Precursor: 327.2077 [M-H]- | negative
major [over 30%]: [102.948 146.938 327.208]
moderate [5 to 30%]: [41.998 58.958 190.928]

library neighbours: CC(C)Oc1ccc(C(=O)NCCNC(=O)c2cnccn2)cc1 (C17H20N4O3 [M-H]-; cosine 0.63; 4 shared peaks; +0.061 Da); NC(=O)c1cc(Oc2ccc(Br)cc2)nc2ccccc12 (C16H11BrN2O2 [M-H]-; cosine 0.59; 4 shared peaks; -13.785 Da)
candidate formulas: C20H28N2O2 (-0.3 ppm), C15H29ClN6 (+2.3 ppm), C15H31F3N2S (-3.1 ppm), C15H28F4N2O (+3.7 ppm), C13H25FN8O (+4.4 ppm); 11 CHNOPSFCl formulas within 5 ppm
formula: C20H28N2O2
fragments: 41.998 CNO-
diagnostic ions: 41.998 = cyanate
smiles: Cc1ccc(CN2CC(C(=O)NC3CCCCCC3)CC2=O)cc1
instrument: Orbitrap ID-X
collision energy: merged NCE 20/45/60
